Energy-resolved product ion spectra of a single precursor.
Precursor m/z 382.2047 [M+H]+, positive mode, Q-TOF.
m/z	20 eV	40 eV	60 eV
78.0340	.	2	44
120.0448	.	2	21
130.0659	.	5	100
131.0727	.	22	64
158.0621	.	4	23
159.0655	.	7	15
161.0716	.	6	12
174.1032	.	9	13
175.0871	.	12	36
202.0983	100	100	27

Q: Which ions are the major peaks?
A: 202.0983 C11H12N3O+, 175.0871 C10H11N2O+, 161.0716 C9H9N2O+, 78.0340 C5H4N+
Q: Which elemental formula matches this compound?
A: C21H24FN5O
Q: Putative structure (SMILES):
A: Cc1nn(C)c(Oc2cccnc2)c1CN1CCN(c2ccccc2F)CC1
